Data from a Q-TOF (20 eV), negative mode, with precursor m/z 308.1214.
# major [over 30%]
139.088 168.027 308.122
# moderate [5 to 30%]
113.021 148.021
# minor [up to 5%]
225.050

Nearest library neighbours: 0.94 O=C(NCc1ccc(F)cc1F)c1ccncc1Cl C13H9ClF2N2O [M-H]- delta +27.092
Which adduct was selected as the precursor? [M-H]-
Exact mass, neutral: 309.1289
Assigned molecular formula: C15H17F2N3O2
Q: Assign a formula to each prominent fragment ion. 225.050 C10H7F2N2O2-, 168.027 C8H4F2NO-, 148.021 C8H3FNO-, 139.088 C7H11N2O-, 113.021 C6H3F2-
Putative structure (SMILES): O=C1CN(C(=O)NCc2cc(F)ccc2F)CN1CC1CC1
